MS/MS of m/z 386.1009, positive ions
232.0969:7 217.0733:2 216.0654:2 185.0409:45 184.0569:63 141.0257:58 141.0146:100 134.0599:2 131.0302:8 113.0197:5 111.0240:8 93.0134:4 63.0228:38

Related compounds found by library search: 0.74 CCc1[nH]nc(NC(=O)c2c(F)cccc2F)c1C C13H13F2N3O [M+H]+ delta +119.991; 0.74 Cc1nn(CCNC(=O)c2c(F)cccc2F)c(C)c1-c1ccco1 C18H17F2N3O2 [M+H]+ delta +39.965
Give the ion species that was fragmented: [M+H]+
Exact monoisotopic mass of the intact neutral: 385.0937
Write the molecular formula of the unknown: C18H15F4NO4
Identify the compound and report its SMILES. O=C(NCCOCCOC(=O)c1ccc(F)c(F)c1)c1ccc(F)c(F)c1
Instrument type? Orbitrap ID-X, MSn scans merged into one pseudo-MS2
Which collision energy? stepped or merged NCE 15/20/40/60
